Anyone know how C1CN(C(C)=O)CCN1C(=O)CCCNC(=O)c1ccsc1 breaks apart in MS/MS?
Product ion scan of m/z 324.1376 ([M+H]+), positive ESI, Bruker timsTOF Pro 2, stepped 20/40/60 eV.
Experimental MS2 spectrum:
71.0610[4] = C3H7N2+ | 82.9955[8] = C4H3S+ | 87.0922[4] = C4H11N2+ | 110.9906[100] = C5H3OS+ | 112.0763[15] = C6H10NO+ | 129.1028[8] = C6H13N2O+ | 155.1185[5] = C8H15N2O+ | 196.0437[10] = C9H10NO2S+ | 196.1454[9] = C10H18N3O+ | 197.1294[28] = C10H17N2O2+ | 324.1388[22] = C15H22N3O3S+
